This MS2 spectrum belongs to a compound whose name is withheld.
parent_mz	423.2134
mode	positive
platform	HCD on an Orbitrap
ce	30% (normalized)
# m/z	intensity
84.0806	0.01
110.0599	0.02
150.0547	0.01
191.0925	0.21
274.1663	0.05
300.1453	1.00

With [M+H]+ as the ion type, we get M = 423.2134 - 1.0073 = 422.2061.
Only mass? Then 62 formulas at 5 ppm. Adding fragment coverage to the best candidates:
C22H34N2O2S2 -0.1 ppm, 100%
C17H27ClN10O +0.8 ppm, 100%
C22H26N6O3 -1.2 ppm, 100%
C16H27N10O2P +1.2 ppm, 100%
Tied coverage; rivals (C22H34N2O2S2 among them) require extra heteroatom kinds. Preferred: C22H26N6O3, -1.2 ppm, RDBE 13.
Which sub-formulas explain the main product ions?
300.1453 C15H18N5O2+, loss of C7H9NO
274.1663 C14H20N5O+, loss of C8H7NO2
191.0925 C9H11N4O+, loss of C13H16N2O2
Assign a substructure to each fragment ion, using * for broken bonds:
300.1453 *C(=O)N1CCC(n2nc(-n3nc(C)cc3C)ccc2=O)CC1
274.1663 *N1CCC(n2nc(-n3nc(C)cc3C)ccc2=O)CC1
191.0925 *n1nc(-n2nc(C)cc2C)ccc1=O
Solution: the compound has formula C22H26N6O3 and SMILES COc1ccccc1NC(=O)N1CCC(n2nc(-n3nc(C)cc3C)ccc2=O)CC1.
